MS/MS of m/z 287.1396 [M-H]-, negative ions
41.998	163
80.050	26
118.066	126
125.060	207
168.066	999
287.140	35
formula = C16H20N2O3
fragments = 168.066 C8H10NO3-; 125.060 C7H9O2-; 118.066 C8H8N-; 41.998 CNO-
rdbe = 8
smiles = O=C(NC1(C(=O)O)CCCCC1)N1CCc2ccccc21
instrument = Orbitrap ID-X
collision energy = 30% (normalized)
